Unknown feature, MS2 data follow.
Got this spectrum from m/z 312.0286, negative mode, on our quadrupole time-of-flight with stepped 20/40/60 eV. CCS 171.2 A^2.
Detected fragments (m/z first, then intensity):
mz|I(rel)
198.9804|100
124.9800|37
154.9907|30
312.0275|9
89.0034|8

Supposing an [M-H]- ion, M works out to 312.0286 + 1.0073 = 313.0359 Da.
Searched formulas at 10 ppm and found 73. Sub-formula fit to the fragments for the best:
C12H12FN3O2S2 +1.2 ppm, 100%
C13H12ClNO6 +1.8 ppm, 100%
C12H12NO7P +2.4 ppm, 100%
C11H11N3O6S -3.1 ppm, 100%
Tied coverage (C13H12ClNO6 / C12H12NO7P). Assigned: C13H12ClNO6 | +1.8 ppm | RDBE 8
Diagnostic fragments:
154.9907 C7H4ClO2-, loss of C6H7NO4
124.9800 C6H2ClO-, loss of C7H9NO5
89.0034 C6HO-, loss of C7H10ClNO5
Substructures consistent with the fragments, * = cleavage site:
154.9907 *c1cc(Cl)c2c(c1)OCO2
Record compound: 4-(7-chloro-1,3-dioxaindane-5-carbonyl)morpholine-3-carboxylic acid [C13H12ClNO6] O=C(O)C1COCCN1C(=O)c1cc(Cl)c2c(c1)OCO2
Spatial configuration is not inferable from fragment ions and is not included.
